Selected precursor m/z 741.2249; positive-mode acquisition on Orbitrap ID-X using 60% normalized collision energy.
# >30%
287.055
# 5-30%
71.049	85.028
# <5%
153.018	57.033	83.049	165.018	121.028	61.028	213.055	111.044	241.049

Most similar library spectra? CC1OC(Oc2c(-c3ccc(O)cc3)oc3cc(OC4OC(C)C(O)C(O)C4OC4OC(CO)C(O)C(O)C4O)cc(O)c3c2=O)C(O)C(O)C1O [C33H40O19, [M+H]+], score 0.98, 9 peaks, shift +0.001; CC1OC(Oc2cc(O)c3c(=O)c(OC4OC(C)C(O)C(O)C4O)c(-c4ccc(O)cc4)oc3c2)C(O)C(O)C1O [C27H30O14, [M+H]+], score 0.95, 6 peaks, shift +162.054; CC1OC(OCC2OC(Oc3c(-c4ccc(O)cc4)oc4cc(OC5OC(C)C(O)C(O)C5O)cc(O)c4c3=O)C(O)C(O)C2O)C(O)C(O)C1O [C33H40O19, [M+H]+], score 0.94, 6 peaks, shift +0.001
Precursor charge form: [M+H]+
What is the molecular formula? C33H40O19
Report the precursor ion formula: C33H41O19+
Which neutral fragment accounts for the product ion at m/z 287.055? C18H30O13
Likely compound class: Phenylpropanoids and polyketides > Flavonoids > Flavonoid glycosides
Name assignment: Clitorin
Enter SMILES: O=c1c(OC2OC(COC3OC(C)C(O)C(O)C3O)C(O)C(O)C2OC2OC(C)C(O)C(O)C2O)c(-c2ccc(O)cc2)oc2cc(O)cc(O)c12
